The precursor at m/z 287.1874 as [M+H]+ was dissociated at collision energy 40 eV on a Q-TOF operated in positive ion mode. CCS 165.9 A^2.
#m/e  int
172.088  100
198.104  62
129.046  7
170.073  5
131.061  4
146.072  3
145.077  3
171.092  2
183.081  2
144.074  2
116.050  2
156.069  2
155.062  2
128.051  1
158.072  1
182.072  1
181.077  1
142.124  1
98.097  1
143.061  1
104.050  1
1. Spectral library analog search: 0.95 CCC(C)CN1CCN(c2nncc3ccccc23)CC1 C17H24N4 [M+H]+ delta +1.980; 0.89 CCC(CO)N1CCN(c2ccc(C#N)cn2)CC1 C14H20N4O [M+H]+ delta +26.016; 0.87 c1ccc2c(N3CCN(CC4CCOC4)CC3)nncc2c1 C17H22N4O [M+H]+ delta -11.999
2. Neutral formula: C16H22N4O
3. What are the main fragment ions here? 198.104 C12H12N3+, 172.088 C10H10N3+, 170.073 C10H8N3+, 146.072 C8H8N3+, 131.061 C8H7N2+, 129.046 C8H5N2+
4. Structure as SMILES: CCC(O)CN1CCN(c2nncc3ccccc23)CC1
5. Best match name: 1-[4-(phthalazin-1-yl)piperazin-1-yl]butan-2-ol
